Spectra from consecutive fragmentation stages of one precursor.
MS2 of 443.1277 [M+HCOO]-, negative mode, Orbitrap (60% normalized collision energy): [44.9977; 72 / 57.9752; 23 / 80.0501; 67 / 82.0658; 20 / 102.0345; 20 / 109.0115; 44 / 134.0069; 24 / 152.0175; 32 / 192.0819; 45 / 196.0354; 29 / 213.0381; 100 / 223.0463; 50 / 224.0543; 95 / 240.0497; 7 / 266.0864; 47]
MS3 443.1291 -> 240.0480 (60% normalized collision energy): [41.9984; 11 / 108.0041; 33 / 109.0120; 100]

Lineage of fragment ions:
C22H23N2O6S- -(C8H13NO5)-> C14H10NOS-
Q: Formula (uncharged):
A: C21H22N2O4S
Q: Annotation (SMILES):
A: O=C(C(c1ccccc1)n1sc2ccccc2c1=O)N1CC(CO)C(CO)C1
